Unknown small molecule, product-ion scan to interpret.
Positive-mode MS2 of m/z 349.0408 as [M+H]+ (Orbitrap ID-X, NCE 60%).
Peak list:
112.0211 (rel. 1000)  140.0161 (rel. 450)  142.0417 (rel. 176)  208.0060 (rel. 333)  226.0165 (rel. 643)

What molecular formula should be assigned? C16H13ClN2O3S. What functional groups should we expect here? amide; benzene ring; pyridine; thiophene; aryl chloride. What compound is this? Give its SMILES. Cc1ccc(NC(=O)c2c(O)c3sccc3n(C)c2=O)c(Cl)c1.
